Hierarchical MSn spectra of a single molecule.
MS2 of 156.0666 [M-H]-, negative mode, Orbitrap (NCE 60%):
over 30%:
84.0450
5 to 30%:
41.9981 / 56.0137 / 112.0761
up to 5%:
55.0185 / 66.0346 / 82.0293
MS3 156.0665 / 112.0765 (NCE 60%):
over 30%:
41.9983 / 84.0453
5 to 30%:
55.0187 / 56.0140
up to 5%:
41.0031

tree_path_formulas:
C7H10NO3-, minus CO2 gives C6H10NO-
Formula: C7H11NO3
Smiles: CNC(=O)C1(C(=O)O)CCC1
